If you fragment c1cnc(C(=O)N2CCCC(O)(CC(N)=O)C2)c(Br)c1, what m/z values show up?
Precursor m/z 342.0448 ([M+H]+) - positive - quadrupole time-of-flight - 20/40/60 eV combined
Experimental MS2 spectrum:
MAJOR [>30%]: m/z 155.9448 [C5H3BrN+] / 307.0084 [C13H12BrN2O2+] / 324.0348 [C13H15BrN3O2+] / 183.9398 [C6H3BrNO+]
MODERATE [5-30%]: m/z 279.0134 [C12H12BrN2O+] / 342.0459 [C13H17BrN3O3+] / 212.9665 [C7H6BrN2O+] / 124.0768 [C7H10NO+]
MINOR [<5%]: m/z 306.0246 [C13H13BrN3O+] / 173.9564 / 141.1034 [C7H13N2O+] / 281.0298 [C12H14BrN2O+]
Collision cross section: 163.4
